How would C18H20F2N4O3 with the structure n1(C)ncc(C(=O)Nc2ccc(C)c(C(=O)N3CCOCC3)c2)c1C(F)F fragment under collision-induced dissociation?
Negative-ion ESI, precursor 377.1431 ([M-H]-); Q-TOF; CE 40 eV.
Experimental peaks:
m/e  Int.  annotation
337.132  67  C18H17N4O3-
309.136  33  C17H17N4O2-
296.104  24  C16H14N3O3-
282.126  28
260.085  24
224.083  56  C13H10N3O-
216.095  64
204.103  28  C12H14NO2-
196.087  28  C12H10N3-
131.043  100  C5H5F2N2-
111.037  58  C5H4FN2-
91.031  51  C5H3N2-
Collision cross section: 190.5
